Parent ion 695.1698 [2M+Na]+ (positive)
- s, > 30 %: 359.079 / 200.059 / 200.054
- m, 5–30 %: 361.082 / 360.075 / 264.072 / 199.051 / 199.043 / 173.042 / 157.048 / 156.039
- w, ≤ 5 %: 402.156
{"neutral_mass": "336.0892", "formula": "C14H16N4O4S", "smiles": "Cc1n[nH]c(C)c1S(=O)(=O)N1CC(C(N)=O)Oc2ccccc21", "instrument": "Bruker timsTOF Pro 2", "collision_energy": "60 eV", "ccs": "246.5"}
